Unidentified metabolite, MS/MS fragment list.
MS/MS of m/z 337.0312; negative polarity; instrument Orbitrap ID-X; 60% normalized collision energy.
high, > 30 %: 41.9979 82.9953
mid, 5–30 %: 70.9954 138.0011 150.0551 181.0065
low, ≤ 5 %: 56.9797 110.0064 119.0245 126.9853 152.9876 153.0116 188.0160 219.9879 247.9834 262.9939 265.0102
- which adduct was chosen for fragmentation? [M-H]-
- What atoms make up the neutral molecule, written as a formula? C14H14N2O4S2
- SMILES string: CCOC(=O)c1c(NC(=O)c2cccs2)sc(C(N)=O)c1C
- Name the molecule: ethyl 5-(aminocarbonyl)-4-methyl-2-[(2-thienylcarbonyl)amino]-3-thiophenecarboxylate
